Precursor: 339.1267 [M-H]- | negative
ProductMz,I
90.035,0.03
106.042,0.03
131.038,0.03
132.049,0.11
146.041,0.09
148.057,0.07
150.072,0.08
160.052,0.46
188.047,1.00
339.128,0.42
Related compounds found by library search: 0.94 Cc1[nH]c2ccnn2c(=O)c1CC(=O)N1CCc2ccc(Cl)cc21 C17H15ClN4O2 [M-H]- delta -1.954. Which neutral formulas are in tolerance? C18H17FN4O2 (+1.2 ppm), C7H20ClF3N8O2 (-3.0 ppm), C10H21FN6O4S (+3.2 ppm); 59 CHNOPSFCl formulas within 10 ppm. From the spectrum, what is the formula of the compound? C18H17FN4O2. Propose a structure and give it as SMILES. Cc1[nH]c2ccnn2c(=O)c1CC(=O)N1CCCc2ccc(F)cc21. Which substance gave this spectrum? 6-[2-(7-fluoro-1,2,3,4-tetrahydroquinolin-1-yl)-2-oxoethyl]-5-methyl-4H,7H-pyrazolo[1,5-a]pyrimidin-7-one. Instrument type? Bruker timsTOF Pro 2. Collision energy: 20/40/60 eV combined. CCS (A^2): 176.4.
